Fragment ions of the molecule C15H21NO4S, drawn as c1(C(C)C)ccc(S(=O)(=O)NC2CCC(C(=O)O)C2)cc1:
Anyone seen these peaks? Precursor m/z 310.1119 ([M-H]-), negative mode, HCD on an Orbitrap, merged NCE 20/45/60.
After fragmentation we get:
63.9620:94 64.9699:29 78.9730:33 79.9808:67 111.0449:37 118.0662:28 134.0973:329 183.0357:25 198.0594:999 266.1225:42 310.1122:815
